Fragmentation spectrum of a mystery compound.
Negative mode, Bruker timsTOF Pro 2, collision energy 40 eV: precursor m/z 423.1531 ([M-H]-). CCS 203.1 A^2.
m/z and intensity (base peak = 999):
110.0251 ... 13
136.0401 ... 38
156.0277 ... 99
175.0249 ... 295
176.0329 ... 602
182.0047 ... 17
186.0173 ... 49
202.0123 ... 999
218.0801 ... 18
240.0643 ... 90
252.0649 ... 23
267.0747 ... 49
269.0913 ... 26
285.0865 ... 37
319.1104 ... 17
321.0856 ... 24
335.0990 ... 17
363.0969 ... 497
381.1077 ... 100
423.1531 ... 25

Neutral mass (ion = [M-H]-): 423.1531 + 1.0073 = 424.1604 Da.
Elemental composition C21H23F3N2O4 (-1.5 ppm, RDBE 10), picked from 188 formulas within 10 ppm.
Explained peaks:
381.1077 C18H16F3N2O4-, loss of propene (C3H6)
363.0969 C18H14F3N2O3-, loss of C3H8O
267.0747 C13H10F3N2O-, loss of C8H12O3
240.0643 C12H9F3NO-, loss of C9H13NO3
202.0123 C8H3F3NO2-, loss of C13H19NO2
186.0173 C8H3F3NO-, loss of C13H19NO3
176.0329 C7H5F3NO-, loss of C14H17NO3
175.0249 C7H4F3NO-, loss of C14H18NO3
136.0401 C7H6NO2-, loss of C14H16F3NO2
The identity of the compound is CCCOc1ccc(C(F)(F)F)cc1NC(=O)C1CCN(C(=O)c2ccco2)CC1, formula C21H23F3N2O4.
